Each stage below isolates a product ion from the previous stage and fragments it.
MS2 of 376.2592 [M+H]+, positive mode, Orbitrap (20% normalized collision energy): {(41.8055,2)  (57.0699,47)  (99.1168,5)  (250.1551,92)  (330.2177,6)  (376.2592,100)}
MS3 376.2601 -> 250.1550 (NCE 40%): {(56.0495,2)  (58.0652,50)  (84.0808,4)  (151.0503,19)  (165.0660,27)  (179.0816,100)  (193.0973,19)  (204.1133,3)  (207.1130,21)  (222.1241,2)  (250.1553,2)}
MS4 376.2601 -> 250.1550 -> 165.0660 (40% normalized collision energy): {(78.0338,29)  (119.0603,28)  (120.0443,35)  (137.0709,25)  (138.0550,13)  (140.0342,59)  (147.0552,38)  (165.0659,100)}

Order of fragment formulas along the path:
C21H34N3O3+ -(C8H14O)-> C13H20N3O2+ -(C5H11N)-> C8H9N2O2+
Q: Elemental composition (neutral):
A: C21H33N3O3
Q: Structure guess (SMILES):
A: CCOC(=O)c1ccc(N2CCCN(C(=O)C(C)C(CC)CC)CC2)nc1
Q: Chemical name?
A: ethyl 6-[4-(3-ethyl-2-methylpentanoyl)-1,4-diazepan-1-yl]pyridine-3-carboxylate
